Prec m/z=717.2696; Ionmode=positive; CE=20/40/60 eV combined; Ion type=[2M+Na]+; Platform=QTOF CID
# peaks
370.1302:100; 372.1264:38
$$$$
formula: C18H22ClN3O2
